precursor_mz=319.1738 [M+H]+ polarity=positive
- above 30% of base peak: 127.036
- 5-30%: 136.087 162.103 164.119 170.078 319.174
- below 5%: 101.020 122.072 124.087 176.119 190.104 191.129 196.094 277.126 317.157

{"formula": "C17H20F2N4", "smiles": "C1(n2cnnc2C2CCCN(Cc3ccc(F)c(F)c3)C2)CC1", "instrument": "Bruker timsTOF Pro 2", "collision_energy": "40 eV", "ccs": "172.9"}
